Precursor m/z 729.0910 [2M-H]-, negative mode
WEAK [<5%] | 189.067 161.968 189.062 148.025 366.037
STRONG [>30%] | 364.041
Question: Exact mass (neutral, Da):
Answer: 365.0480
Question: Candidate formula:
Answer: C13H14F3N3O2S2
Question: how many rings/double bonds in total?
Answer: 7
Question: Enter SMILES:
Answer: O=S(=O)(NCC1CCc2nc(C(F)(F)F)cn2C1)c1cccs1
Question: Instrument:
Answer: Bruker timsTOF Pro 2
Question: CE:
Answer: stepped 20/40/60 eV
Question: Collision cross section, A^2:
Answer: 250.7
